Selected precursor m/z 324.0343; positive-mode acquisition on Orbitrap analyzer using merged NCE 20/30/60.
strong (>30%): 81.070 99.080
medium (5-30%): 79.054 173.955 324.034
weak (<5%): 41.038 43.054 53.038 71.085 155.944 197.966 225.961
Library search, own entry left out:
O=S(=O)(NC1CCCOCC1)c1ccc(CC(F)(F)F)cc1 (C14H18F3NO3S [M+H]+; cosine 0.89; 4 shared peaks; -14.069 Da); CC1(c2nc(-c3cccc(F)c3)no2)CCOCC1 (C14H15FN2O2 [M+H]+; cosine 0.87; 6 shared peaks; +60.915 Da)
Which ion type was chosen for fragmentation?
[M+H]+
Give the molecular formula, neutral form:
C13H14BrN3O2
Major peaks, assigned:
99.080 C6H11O+; 81.070 C6H9+; 79.054 C6H7+
Which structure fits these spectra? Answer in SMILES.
n1cc(Br)ccc1-c1noc(C2CCC(C)(C)O2)n1
